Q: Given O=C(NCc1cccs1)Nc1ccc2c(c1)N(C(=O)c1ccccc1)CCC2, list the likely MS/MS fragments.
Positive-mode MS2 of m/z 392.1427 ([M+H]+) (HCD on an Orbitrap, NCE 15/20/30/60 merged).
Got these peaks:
# STRONG
97.010
# MEDIUM
105.033	291.113	308.139	349.136	375.116	392.142
# WEAK
53.038	95.049	265.134
